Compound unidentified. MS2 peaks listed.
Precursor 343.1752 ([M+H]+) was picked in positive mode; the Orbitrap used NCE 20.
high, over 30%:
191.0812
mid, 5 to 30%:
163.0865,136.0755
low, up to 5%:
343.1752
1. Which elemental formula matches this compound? C18H22N4O3
2. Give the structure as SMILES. CCOc1ccc(CNC(=O)C(C)n2nc3c(cc2=O)CCC3)cn1
